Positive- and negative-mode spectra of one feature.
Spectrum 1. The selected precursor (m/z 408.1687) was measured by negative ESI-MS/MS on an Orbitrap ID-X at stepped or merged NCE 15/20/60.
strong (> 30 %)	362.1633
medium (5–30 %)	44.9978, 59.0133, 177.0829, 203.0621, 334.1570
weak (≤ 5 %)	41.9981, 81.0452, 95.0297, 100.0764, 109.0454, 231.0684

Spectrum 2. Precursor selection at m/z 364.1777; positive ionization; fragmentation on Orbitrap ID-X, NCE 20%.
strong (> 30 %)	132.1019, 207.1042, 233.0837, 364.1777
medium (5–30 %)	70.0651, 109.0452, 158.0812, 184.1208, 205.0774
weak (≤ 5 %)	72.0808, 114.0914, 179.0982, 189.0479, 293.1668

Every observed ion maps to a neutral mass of 363.1705 from 408.1687 as [M+HCOO]-, 363.1704 from 364.1777 as [M+H]+.
1. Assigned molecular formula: C17H22FN5O3
2. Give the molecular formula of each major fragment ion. from the [M+HCOO]- precursor, 362.1633 C17H21FN5O3-; 231.0684 C11H8FN4O-; 109.0454 C7H6F-; 100.0764 C5H10NO-; 59.0133 C2H3O2-
3. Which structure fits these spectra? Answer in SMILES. Cc1c(NC(=O)N2CC(C)OC(CO)C2)nnn1Cc1cccc(F)c1
